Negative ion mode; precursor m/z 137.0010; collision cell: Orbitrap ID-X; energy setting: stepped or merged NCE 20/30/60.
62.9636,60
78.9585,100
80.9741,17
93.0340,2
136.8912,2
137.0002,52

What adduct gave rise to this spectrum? [M-H]-
What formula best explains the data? C3H7O4P
Is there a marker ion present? 78.9585 = metaphosphate
Compound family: Organic phosphonic acids
Structure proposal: O=P(O)(O)C1OC1C
State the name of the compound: Fosfomycin
